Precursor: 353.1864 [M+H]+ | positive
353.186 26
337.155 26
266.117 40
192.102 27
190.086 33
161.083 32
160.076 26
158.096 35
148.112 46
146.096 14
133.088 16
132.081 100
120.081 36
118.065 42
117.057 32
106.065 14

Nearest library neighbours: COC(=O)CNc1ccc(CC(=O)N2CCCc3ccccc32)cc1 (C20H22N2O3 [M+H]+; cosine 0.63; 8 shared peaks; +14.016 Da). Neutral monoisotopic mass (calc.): 352.1787. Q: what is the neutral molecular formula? C21H24N2O3. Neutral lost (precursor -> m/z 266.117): C4H9NO. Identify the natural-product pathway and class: Alkaloids; Tryptophan alkaloids; Aspidosperma type. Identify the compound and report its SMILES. COc1cc2c(cc1OC)N1C(=O)CC34C=CCN5CCC2C(CC3)C514. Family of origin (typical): Apocynaceae. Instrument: Orbitrap ID-X. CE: NCE 60%.
